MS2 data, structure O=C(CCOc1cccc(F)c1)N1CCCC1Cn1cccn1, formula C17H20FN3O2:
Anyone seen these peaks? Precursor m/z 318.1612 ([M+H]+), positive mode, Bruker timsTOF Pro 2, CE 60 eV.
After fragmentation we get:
big peaks, above 30% of base peak: 84.0809 [C5H10N+]; 95.0293 [C6H4F+]; 138.0920
mid-size peaks, 5-30%: 68.0496 [C4H6N+]; 82.0654 [C5H8N+]; 97.0449 [C6H6F+]; 125.0404 [C7H6FO+]
CCS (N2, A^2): 166.7
